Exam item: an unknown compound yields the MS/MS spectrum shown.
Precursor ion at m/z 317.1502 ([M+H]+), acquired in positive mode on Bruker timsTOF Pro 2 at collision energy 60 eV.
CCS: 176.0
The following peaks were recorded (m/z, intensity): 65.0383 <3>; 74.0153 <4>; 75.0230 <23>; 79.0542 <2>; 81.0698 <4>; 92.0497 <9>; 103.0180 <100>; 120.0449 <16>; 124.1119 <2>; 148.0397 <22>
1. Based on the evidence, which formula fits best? C17H20N2O4
2. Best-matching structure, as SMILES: NC(=O)c1ccc(C(=O)N2C(C(=O)O)CC3CCCCC32)cc1
